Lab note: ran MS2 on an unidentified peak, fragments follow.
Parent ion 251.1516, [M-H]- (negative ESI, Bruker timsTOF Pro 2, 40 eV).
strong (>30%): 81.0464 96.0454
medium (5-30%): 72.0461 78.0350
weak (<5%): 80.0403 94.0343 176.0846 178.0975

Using [M-H]-, the arithmetic 251.1516 + 1.0073 gives 252.1589 Da for M.
The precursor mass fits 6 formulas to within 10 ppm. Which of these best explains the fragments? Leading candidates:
C12H20N4O2 +1.0 ppm, 96%
C9H21FN4O3 -3.5 ppm, 8%
C10H25N2O3P -5.6 ppm, 8%
C11H25ClN2O2 -6.3 ppm, 6%
Result: C12H20N4O2 explains the most MS/MS signal at +1.0 ppm, RDBE 5.
What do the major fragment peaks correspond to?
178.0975 C9H12N3O-, loss of C3H7NO
96.0454 C5H6NO-, loss of C7H13N3O
81.0464 C4H5N2-, loss of C8H14N2O2
78.0350 C5H4N-, loss of C7H15N3O2
72.0461 C3H6NO-, loss of C9H13N3O
Substructure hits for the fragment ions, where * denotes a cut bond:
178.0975 *C1(O)CCCN(Cc2cc[nH]n2)C1
96.0454 *N1CCCC(*)(O)C1
81.0464 *Cc1cc[nH]n1
72.0461 *CC(=O)NC
Formula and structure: C12H20N4O2; CNC(=O)CC1(O)CCCN(Cc2cc[nH]n2)C1
